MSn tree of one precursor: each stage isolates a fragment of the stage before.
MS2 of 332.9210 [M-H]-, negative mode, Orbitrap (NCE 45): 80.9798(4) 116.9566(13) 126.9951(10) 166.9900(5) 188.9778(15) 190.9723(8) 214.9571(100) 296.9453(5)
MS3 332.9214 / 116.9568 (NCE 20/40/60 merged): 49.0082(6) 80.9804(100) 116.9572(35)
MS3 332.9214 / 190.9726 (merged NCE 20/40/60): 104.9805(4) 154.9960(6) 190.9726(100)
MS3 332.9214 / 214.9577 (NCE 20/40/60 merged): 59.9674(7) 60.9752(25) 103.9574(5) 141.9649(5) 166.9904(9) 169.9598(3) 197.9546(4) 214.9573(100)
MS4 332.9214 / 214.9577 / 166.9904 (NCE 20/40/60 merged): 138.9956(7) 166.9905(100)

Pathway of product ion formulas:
C12H7Cl2O3S2-, minus C8H5ClO3S gives C4H2ClS-
C12H7Cl2O3S2-, minus C4H3ClS gives C8H4ClO3S-, minus OS gives C8H4ClO2-
formula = C12H8Cl2O3S2
smiles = O=C(CS(=O)(=O)c1ccc(Cl)cc1)c1ccc(Cl)s1
